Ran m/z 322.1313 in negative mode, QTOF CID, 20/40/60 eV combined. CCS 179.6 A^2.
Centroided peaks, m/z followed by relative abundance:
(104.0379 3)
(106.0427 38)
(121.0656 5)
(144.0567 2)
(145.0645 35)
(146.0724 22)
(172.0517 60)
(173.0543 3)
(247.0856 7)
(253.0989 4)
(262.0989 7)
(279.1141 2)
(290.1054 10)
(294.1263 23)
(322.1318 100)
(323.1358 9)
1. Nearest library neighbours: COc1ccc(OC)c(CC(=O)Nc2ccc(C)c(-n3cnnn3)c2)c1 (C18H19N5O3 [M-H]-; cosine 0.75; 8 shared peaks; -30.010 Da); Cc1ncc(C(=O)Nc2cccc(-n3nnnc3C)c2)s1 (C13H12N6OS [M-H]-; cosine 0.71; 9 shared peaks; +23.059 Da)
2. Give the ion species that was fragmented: [M-H]-
3. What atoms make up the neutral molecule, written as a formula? C17H17N5O2
4. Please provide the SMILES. COc1ccccc1CC(=O)Nc1cccc(-n2nnnc2C)c1
